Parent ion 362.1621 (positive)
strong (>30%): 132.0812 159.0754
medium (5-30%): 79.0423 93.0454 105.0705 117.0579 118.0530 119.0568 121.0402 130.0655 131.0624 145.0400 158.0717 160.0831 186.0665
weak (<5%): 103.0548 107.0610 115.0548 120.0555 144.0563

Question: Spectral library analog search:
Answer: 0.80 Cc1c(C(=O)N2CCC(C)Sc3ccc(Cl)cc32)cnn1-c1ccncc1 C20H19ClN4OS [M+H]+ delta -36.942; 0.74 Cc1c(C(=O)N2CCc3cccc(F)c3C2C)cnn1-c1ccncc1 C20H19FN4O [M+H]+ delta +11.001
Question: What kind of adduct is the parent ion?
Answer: [M+H]+
Question: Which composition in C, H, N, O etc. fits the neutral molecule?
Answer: C20H19N5O2
Question: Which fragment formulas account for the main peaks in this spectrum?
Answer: 145.0400 C8H5N2O+, 132.0812 C9H10N+, 130.0655 C9H8N+, 118.0530 C7H6N2+, 79.0423 C5H5N+
Question: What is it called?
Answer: 2-[5-methyl-1-(pyridin-4-yl)-1H-pyrazole-4-carbonyl]-1,2,3,4-tetrahydroisoquinoline-1-carboxamide
Question: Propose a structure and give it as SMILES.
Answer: Cc1c(C(=O)N2CCc3ccccc3C2C(N)=O)cnn1-c1ccncc1
Question: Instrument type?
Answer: Bruker timsTOF Pro 2
Question: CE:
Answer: 60 eV
Question: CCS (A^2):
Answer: 195.2
